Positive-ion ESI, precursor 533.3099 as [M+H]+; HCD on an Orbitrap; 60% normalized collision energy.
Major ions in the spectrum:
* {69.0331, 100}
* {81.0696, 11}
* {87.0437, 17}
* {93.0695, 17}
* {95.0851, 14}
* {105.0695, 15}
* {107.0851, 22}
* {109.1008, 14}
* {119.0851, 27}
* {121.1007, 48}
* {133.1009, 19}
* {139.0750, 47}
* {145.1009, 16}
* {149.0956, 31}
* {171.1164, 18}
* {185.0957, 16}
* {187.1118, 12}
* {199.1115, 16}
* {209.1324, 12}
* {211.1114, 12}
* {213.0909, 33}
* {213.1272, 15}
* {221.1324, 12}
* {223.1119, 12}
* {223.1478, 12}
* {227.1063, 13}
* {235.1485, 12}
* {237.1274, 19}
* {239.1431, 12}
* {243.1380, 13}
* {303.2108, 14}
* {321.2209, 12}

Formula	C30H44O8
Rdbe	9
Np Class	Terpenoids > Triterpenoids > Lanostane, Tirucallane and Euphane triterpenoids
Smiles	CC(CC(=O)CC(C)C1CC(=O)C2(C)C3=C(C(=O)C(O)C12C)C1(C)CCC(O)C(C)(C)C1CC3O)C(=O)O
Name	Ganoderic Acid G
Reported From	Ganoderma lucidum
